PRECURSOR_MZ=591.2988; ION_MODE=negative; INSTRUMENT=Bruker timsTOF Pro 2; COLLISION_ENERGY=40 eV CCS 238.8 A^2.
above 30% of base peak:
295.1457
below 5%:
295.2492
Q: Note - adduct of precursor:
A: [2M-H]-
Q: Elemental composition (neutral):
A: C18H20N2O2
